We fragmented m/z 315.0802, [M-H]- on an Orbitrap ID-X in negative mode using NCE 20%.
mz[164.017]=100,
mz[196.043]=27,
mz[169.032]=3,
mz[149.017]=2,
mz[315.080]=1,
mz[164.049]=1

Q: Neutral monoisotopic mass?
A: 316.0882
Q: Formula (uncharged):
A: C16H16N2O3S
Q: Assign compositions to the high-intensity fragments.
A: 196.043 C9H10NO2S-, 164.017 C8H6NOS-
Q: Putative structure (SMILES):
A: COC(=O)c1c(NC(=O)Nc2ccccc2)sc2c1CCC2
